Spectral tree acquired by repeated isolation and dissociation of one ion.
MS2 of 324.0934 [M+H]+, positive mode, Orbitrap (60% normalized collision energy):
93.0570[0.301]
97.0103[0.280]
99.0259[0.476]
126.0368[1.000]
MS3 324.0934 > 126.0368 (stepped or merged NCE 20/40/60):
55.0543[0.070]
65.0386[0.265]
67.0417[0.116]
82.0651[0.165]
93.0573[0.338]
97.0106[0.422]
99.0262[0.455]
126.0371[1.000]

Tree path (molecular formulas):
C15H19ClN3OS+ -(C9H11ClN2O)-> C6H8NS+
{"formula": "C15H18ClN3OS", "smiles": "c1csc(C(CNC(=O)Nc2ccc(Cl)cc2)N(C)C)c1"}
